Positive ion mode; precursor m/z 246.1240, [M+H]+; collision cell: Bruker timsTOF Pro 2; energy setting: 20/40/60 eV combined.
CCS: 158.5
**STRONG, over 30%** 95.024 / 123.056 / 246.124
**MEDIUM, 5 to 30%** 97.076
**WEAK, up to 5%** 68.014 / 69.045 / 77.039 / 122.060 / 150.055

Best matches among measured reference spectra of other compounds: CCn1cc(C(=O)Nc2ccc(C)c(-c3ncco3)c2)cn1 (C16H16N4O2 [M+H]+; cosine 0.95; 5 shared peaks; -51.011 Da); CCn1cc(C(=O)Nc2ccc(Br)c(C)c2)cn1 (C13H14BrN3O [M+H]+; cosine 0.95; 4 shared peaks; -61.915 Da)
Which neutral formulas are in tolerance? C13H15N3O2 (+1.2 ppm), C10H19ClF3N (+3.7 ppm), C8H16ClN7 (+4.7 ppm), C12H20ClNO2 (-6.3 ppm), C7H17F2N3O4 (-8.1 ppm); 10 CHNOPSFCl formulas within 10 ppm
Anyone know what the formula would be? C13H15N3O2
Annotation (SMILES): CCn1cc(C(=O)Nc2ccc(C)c(O)c2)cn1
What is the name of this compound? 1-ethyl-N-(3-hydroxy-4-methylphenyl)-1H-pyrazole-4-carboxamide
